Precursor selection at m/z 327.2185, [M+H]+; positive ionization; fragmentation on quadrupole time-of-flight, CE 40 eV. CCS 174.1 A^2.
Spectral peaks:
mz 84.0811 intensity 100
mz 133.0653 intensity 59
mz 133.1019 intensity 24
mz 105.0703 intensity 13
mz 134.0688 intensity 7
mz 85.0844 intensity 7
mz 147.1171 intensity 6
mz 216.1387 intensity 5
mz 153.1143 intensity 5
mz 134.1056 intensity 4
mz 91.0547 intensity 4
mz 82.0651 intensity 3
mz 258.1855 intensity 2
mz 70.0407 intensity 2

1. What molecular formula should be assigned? C19H26N4O
2. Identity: 3-[4-(propan-2-yl)phenyl]-1-[4-(1H-1,2,3-triazol-1-yl)piperidin-1-yl]propan-1-one
3. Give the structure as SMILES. CC(C)c1ccc(CCC(=O)N2CCC(n3ccnn3)CC2)cc1
